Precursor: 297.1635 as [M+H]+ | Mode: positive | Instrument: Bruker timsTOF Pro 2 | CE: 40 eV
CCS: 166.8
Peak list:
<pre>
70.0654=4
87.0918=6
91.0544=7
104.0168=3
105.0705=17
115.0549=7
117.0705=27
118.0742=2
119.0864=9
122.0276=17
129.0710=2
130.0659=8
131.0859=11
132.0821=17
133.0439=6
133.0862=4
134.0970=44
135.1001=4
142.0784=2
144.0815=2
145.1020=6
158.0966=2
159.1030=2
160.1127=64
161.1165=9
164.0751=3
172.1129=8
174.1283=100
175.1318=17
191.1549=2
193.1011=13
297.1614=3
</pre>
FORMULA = C15H24N2O2S
SMILES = CC(CNS(=O)(=O)C(C)C)N1CCc2ccccc2C1
